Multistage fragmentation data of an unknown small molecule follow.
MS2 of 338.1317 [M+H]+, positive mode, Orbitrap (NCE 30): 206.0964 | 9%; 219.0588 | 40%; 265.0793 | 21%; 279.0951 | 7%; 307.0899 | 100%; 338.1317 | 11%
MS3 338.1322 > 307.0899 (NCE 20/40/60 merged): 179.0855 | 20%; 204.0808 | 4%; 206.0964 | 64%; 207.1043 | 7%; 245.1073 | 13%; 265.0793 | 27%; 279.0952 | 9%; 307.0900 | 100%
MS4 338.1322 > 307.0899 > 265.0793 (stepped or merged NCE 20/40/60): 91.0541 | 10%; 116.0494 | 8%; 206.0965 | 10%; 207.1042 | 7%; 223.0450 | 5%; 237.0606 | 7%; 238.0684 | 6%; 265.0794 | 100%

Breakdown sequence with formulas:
C19H20N3OS+ -(CH5N)-> C18H15N2OS+ -(C2H2O)-> C16H13N2S+
Q: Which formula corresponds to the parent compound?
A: C19H19N3OS
Q: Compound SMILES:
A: CNC(=O)CSc1ncc(-c2ccccc2)n1-c1ccccc1C
